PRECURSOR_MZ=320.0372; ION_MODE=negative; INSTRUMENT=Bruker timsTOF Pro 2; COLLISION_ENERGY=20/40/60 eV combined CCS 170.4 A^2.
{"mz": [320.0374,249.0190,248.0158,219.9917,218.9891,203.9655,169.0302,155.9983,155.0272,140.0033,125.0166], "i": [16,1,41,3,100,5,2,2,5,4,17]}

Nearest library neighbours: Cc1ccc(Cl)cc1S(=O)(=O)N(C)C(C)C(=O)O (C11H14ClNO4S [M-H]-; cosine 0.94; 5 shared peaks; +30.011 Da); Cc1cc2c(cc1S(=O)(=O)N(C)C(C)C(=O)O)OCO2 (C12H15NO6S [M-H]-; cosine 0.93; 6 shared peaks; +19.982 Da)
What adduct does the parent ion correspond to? [M-H]-
Formula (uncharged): C12H16ClNO5S
Which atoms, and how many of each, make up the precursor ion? C12H15ClNO5S-
Which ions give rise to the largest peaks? 248.0158 C9H11ClNO3S-; 218.9891 C8H8ClO3S-; 125.0166 C7H6Cl-
Functional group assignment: carboxylic acid, methoxy, sulfonamide, benzene ring, aryl chloride
Top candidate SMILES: COc1cc(C)c(S(=O)(=O)N(C)C(C)C(=O)O)cc1Cl
